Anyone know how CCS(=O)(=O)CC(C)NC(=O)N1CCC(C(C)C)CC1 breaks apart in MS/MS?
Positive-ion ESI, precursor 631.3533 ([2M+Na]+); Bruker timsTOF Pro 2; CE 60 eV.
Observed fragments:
- dominant (> 30 %): 200.035 [C6H11NNaO3S+]; 211.181 [C12H23N2O+]; 327.172 [C14H28N2NaO3S+]
- minor (≤ 5 %): 202.032
CCS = 254.4
